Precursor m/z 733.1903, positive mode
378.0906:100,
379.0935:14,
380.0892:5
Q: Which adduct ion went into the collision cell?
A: [2M+Na]+
Q: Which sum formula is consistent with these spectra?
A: C17H22ClNO3S
Q: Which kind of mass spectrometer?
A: Bruker timsTOF Pro 2
Q: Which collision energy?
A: 40 eV
Q: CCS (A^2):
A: 273.2
